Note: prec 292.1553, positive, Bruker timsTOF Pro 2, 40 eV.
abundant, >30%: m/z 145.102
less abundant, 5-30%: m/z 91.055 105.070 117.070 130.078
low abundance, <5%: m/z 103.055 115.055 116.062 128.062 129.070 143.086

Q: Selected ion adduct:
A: [M+H]+
Q: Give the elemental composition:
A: C16H21NO4
Q: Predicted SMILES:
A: COC(=O)C(CO)NC(=O)C1(C)CCc2ccccc2C1
